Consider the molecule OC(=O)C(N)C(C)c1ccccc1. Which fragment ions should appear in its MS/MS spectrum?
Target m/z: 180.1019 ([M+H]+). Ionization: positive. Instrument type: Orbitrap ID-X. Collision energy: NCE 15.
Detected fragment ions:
# ProductMz | Abund | assignment
134.0963 | 100 | C9H12N+
180.1021 | 16 | C10H14NO2+
107.0489 | 10 | 
135.0803 | 8 | C9H11O+
57.0333 | 7 | C3H5O+
91.0540 | 3 | C7H7+
163.0753 | 2 | C10H11O2+
